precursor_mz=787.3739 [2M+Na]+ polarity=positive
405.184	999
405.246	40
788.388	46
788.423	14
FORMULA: C20H26N6S
INSTRUMENT: Bruker timsTOF Pro 2
COLLISION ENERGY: 20 eV
